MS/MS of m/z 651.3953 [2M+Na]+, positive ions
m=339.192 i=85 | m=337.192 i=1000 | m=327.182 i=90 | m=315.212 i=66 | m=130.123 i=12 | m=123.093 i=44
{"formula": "C16H30N2O2S", "fragments": "123.093 C7H11N2+", "name": "N-[3-(ethylsulfanyl)cyclohexyl]-3-(methoxymethyl)piperidine-1-carboxamide", "smiles": "CCSC1CCCC(NC(=O)N2CCCC(COC)C2)C1", "instrument": "Bruker timsTOF Pro 2", "collision_energy": "20/40/60 eV combined", "ccs": "253.4"}
